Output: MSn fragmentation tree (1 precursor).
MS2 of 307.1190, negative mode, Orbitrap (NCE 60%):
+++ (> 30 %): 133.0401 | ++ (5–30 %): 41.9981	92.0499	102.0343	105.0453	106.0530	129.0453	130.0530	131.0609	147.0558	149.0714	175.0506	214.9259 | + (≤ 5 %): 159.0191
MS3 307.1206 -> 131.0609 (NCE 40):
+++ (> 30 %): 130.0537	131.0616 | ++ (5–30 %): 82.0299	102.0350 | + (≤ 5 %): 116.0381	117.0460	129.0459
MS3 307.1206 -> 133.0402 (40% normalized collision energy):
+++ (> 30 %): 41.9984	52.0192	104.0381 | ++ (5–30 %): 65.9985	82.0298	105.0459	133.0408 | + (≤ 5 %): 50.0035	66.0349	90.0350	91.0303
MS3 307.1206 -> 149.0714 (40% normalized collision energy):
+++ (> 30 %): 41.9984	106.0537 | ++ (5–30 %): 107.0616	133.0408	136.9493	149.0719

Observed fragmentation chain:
C17H15N4O2- -(C9H8N2O2)-> C8H7N2-
C17H15N4O2- -(C10H10N2O)-> C7H5N2O-
C17H15N4O2- -(C9H6N2O)-> C8H9N2O-
What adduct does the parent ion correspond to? [M-H]-
What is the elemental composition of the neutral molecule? C17H16N4O2
Molecular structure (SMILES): CC(=O)Nc1ccc(NC(=O)c2cccc3ncn(C)c23)cc1
